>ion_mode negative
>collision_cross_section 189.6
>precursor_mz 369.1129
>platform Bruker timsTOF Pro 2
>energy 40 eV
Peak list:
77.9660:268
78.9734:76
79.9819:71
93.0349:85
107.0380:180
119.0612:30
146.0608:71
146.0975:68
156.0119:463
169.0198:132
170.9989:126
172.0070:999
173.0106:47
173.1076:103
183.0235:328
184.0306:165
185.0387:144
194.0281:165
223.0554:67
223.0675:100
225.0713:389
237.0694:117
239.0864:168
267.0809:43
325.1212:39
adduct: [M-H]-
formula: C16H22N2O6S
smiles: CCC1CN(c2ccc(S(N)(=O)=O)cc2C(=O)O)CC2(CCOC2)O1
name: 2-{7-ethyl-2,6-dioxa-9-azaspiro[4.5]decan-9-yl}-5-sulfamoylbenzoic acid
